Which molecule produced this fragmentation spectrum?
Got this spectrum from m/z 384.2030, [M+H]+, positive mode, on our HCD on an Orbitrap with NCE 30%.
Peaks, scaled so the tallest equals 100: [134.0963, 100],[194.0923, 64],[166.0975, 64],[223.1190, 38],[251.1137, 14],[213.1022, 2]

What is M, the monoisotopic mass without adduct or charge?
383.1957
Q: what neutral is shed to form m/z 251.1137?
C9H11N
Determine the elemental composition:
C20H25N5O3
Rings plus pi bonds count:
11
Assigned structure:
O=C(Cn1nc2n(c1=O)CCCCC2)NCC(=O)N1CCc2ccccc2C1
